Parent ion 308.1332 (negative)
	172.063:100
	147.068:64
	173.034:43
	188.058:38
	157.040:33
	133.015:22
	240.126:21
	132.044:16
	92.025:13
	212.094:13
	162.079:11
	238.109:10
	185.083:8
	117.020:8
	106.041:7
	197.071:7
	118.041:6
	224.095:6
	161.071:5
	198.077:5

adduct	[M-H]-
candidate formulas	C14H17F2N5O (+1.2 ppm), C12H22F2N3O2P (-4.2 ppm), C14H22F3NOS (+9.9 ppm); 26 CHNOPSFCl formulas within 10 ppm
formula	C14H17F2N5O
smiles	Cn1ccnc1-c1cc(NC(=O)C2(C(F)F)CCCC2)[nH]n1
instrument	Bruker timsTOF Pro 2
collision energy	60 eV
ccs	174.4
